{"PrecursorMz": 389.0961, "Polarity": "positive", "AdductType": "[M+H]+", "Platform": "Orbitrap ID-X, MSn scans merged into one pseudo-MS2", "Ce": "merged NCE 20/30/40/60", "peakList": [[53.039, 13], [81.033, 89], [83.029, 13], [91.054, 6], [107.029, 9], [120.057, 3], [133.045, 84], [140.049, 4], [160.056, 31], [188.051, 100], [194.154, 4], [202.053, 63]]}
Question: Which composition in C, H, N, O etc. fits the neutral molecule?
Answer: C19H17FN2O4S
Question: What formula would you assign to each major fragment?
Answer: 202.053 C8H12NO3S+, 188.051 C11H7FNO+, 81.033 C5H5O+
Question: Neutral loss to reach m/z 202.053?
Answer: C11H6FNO
Question: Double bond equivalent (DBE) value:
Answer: 12
Question: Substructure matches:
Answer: amide; sulfone; benzene ring; furan; aryl fluoride
Question: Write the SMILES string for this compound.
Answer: O=C(c1cc(-c2ccc(F)cc2)c[nH]1)N1CC(S(=O)(=O)Cc2ccco2)C1
